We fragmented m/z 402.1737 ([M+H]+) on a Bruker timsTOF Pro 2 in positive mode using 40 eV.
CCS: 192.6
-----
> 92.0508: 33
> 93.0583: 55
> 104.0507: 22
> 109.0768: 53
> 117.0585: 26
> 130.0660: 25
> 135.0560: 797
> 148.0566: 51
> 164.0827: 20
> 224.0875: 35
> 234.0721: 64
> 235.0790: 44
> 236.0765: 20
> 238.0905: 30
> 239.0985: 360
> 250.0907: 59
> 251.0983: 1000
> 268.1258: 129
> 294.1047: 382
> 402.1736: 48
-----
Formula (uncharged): C23H20FN5O
Peak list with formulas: 294.1047 C17H13FN3O+; 268.1258 C16H15FN3+; 251.0983 C16H12FN2+; 239.0985 C15H12FN2+; 135.0560 C7H7N2O+
Title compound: 3-{[3-(4-fluorophenyl)-1-phenyl-1H-pyrazol-4-yl]methyl}-1-[(pyridin-3-yl)methyl]urea
Connectivity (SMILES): O=C(NCc1cccnc1)NCc1cn(-c2ccccc2)nc1-c1ccc(F)cc1
